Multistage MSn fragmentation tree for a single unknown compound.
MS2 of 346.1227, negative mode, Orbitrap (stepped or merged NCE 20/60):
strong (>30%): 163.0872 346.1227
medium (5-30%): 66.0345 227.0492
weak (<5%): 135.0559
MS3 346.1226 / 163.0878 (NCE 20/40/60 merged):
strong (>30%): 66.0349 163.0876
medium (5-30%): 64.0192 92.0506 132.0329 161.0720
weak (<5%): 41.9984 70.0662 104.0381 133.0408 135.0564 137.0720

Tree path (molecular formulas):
C17H20N3O3S-, minus C8H9NO2S gives C9H11N2O-
Which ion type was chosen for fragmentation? [M-H]-
From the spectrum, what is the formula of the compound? C17H21N3O3S
In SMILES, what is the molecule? CCc1ccccc1NS(=O)(=O)c1cc2n(c1)CCN(CC)C2=O
So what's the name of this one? 2-ETHYL-N-(2-ETHYLPHENYL)-1-OXO-1H,2H,3H,4H-PYRROLO[1,2-A]PYRAZINE-7-SULFONAMIDE
